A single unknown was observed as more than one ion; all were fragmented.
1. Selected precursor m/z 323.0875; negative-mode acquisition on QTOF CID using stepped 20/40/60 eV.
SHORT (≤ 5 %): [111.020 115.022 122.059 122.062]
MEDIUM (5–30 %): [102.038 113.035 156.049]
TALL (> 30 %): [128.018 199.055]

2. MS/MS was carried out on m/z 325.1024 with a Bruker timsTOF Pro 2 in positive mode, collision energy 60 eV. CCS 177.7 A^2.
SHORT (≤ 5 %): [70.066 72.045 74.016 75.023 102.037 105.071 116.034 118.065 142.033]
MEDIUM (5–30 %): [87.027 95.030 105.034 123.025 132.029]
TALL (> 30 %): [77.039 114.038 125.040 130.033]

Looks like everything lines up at 324.0948 from 323.0875 as [M-H]-; 324.0951 from 325.1024 as [M+H]+ neutral.
Question: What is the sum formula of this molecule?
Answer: C15H17FN2O3S
Question: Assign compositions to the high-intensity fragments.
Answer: from the [M+H]+ precursor, 125.040 C7H6FO+; 123.025 C7H4FO+; 114.038 C5H8NS+; 95.030 C6H4F+; 77.039 C6H5+
Question: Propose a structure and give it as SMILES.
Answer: Cc1sc(=O)n(CCC(=O)NCc2ccc(O)c(F)c2)c1C
